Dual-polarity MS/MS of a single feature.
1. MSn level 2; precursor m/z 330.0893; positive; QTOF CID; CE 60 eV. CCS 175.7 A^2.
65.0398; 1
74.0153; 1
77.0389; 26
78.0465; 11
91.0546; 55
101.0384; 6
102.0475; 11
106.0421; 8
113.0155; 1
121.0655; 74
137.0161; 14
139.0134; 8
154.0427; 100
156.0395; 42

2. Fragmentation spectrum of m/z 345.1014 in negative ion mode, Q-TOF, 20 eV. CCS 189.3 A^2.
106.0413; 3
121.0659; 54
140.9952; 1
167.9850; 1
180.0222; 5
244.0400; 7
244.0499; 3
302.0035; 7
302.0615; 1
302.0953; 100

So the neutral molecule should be 346.1086 from 330.0893 as [M+H-NH3]+; 346.1087 from 345.1014 as [M-H]-.
State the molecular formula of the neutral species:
C18H19ClN2O3
Base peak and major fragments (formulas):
from the [M+H-NH3]+ precursor, 154.0427 C8H9ClN+, 137.0161 C8H6Cl+, 121.0655 C8H9O+, 91.0546 C7H7+, 77.0389 C6H5+
Proposed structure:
COc1cccc(CC(=O)NC(C)(C(N)=O)c2cccc(Cl)c2)c1
Identify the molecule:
2-(3-chlorophenyl)-2-[2-(3-methoxyphenyl)acetamido]propanamide
